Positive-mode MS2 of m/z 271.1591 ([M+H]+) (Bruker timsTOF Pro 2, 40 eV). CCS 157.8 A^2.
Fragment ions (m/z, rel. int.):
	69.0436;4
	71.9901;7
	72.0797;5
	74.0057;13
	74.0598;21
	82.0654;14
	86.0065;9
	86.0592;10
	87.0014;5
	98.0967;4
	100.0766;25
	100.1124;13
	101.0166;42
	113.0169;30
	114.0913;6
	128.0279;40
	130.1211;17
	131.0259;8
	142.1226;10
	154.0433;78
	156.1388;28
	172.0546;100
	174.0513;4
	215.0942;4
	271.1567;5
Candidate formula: C12H22N4OS
Which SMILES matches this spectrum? Cc1nsc(NCC2CN(CC(C)C)CCO2)n1
